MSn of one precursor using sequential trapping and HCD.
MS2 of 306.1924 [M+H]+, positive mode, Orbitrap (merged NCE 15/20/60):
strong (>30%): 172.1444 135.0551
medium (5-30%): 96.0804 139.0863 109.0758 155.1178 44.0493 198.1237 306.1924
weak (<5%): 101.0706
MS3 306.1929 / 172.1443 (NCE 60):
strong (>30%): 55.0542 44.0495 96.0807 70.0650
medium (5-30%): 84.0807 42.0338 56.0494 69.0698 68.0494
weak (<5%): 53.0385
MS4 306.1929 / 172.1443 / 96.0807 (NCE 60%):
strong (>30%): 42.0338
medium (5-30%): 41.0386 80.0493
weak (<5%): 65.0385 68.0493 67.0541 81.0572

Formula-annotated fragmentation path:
C15H24N5O2+, minus C7H6N2O gives C8H18N3O+, minus C2H8N2O gives C6H10N+
Question: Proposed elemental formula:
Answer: C15H23N5O2
Question: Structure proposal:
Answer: c1(NC(=O)NC2CCN(CC(=O)NC)CC2)ccnc(C)c1
